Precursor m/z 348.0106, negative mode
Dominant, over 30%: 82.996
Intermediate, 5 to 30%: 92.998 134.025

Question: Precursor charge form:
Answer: [M+Cl]-
Question: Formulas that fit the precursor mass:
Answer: C6H15ClF3N5S2 (+0.8 ppm), C16H11NO4S (+1.0 ppm), C10H17Cl2N3O2S (-2.1 ppm); 32 CHNOPSFCl formulas within 5 ppm
Question: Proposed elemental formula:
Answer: C16H11NO4S
Question: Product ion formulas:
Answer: 134.025 C7H4NO2-, 92.998 C5HO2-, 82.996 C4H3S-
Question: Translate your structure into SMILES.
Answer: O=C(Oc1cccc(NC(=O)c2cccs2)c1)c1ccco1
Question: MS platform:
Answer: Orbitrap ID-X
Question: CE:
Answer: NCE 60
